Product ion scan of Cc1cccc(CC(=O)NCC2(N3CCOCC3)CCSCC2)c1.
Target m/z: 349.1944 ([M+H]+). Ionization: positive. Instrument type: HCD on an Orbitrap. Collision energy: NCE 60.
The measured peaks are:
> 30 % | 113.042 [C6H9S+]	130.068 [C6H12NS+]	88.075 [C4H10NO+]	105.070 [C8H9+]	79.054 [C6H7+]
5–30 % | 85.010 [C4H5S+]	102.037	70.065 [C4H8N+]
≤ 5 % | 67.054	96.080 [C6H10N+]
